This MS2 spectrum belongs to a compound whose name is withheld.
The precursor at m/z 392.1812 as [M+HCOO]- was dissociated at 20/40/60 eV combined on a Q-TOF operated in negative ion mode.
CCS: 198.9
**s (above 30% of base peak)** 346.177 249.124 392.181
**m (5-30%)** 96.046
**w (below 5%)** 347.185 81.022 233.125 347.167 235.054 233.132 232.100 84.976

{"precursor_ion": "C19H26N3O6-", "neutral_losses": "CH2O2 (formic acid from the adduct) to 346.177", "formula": "C18H25N3O4", "smiles": "CN1CC(NC(=O)NCC(C)(C)c2ccc3c(c2)OCCO3)CC1=O", "name": "1-[2-(2,3-dihydro-1,4-benzodioxin-6-yl)-2-methylpropyl]-3-[(3S)-1-methyl-5-oxopyrrolidin-3-yl]urea"}
